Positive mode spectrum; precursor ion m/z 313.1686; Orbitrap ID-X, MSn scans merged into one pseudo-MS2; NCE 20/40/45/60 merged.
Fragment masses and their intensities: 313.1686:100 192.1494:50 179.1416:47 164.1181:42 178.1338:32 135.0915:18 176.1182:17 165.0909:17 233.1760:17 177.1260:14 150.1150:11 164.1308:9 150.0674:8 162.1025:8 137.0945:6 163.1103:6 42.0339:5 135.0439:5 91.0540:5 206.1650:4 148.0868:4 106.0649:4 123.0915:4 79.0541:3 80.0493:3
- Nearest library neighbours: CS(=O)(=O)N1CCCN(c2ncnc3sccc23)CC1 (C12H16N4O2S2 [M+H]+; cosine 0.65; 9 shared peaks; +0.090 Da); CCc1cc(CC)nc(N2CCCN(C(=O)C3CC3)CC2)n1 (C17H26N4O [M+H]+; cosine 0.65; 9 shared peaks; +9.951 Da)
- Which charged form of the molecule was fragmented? [M+H]+
- From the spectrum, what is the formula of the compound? C14H24N4O2S
- Precursor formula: C14H25N4O2S+
- What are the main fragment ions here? 192.1494 C11H18N3+; 179.1416 C10H17N3+; 178.1338 C10H16N3+; 164.1181 C9H14N3+; 135.0915 C8H11N2+
- Groups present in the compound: sulfonamide, piperazine, pyrimidine
- Any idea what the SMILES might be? Cc1nc(N2CCN(S(C)(=O)=O)CC2)cc(C(C)(C)C)n1
